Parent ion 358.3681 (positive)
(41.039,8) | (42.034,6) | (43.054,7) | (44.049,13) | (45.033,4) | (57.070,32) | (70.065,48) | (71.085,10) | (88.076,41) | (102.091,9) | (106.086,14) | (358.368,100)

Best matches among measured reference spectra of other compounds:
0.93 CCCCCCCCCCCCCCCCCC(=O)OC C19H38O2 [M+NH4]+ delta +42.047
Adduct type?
[M+H]+
Possible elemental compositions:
C22H47NO2 (+0.4 ppm)
Determine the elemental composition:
C22H47NO2
Formula, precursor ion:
C22H48NO2+
Anything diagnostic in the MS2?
57.070 = butyl cation
Q: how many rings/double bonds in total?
0
To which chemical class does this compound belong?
Organic nitrogen compounds > Organonitrogen compounds > Amines
Candidate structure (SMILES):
CCCCCCCCCCCCCCCCCCN(CCO)CCO
Identify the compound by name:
Stearyldiethanolamine
Which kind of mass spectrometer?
Orbitrap ID-X
Which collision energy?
merged NCE 20/60
